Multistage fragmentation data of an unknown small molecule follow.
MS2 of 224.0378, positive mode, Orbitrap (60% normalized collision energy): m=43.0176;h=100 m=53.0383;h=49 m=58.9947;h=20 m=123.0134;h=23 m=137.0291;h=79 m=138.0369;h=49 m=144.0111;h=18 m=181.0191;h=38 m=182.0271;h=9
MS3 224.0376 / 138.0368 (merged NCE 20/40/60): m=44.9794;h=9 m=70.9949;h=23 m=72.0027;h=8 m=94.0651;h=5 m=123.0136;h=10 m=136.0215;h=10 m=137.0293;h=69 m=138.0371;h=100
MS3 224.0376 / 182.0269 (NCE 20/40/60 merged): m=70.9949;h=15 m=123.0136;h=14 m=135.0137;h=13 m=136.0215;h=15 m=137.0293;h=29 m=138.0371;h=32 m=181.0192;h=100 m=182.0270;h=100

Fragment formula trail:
C10H10NO3S+, minus C3H2O3 gives C7H8NS+
C10H10NO3S+, minus C2H2O gives C8H8NO2S+
What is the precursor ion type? [M+H]+
Formula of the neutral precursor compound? C10H9NO3S
Connectivity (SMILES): Cc1ccc(-c2nc(C)c(C(=O)O)s2)o1
